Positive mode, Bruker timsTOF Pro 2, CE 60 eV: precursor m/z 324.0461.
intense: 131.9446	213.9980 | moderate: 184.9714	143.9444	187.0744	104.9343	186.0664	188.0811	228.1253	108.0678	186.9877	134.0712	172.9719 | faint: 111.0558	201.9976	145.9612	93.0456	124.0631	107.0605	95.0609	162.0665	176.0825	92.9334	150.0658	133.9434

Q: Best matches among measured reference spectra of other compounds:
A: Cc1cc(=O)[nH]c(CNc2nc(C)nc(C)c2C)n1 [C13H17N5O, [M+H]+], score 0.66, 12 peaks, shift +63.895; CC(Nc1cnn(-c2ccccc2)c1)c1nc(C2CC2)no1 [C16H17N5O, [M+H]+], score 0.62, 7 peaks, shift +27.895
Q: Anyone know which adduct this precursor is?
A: [M+H]+
Q: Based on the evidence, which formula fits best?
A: C12H14BrN5O
Q: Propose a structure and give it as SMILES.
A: Cc1cc(=O)[nH]c(CNc2nc(C)nc(C)c2Br)n1
